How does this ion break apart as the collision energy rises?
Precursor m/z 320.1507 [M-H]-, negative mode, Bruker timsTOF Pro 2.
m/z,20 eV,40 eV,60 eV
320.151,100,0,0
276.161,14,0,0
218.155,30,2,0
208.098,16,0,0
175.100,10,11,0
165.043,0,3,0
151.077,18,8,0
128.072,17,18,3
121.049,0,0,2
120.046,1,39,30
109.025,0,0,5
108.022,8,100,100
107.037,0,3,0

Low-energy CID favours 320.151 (C17H22NO5-), whereas high-energy CID favours 108.022 (C6H4O2-).
{"fragments": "276.161 C16H22NO3-; 218.155 C14H20NO-; 208.098 C11H14NO3-; 175.100 C11H13NO-; 151.077 C9H11O2-; 128.072 C6H10NO2-; 120.046 C7H6NO-; 108.022 C6H4O2-", "formula": "C17H23NO5", "name": "1-[2-(4-propoxyphenoxy)acetyl]piperidine-3-carboxylic acid", "smiles": "CCCOc1ccc(OCC(=O)N2CCCC(C(=O)O)C2)cc1"}
